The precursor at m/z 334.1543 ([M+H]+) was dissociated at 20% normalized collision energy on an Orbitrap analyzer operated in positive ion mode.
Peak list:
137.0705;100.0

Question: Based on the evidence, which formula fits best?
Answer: C20H19N3O2
Question: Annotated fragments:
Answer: 137.0705 C7H9N2O+
Question: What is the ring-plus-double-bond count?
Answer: 13
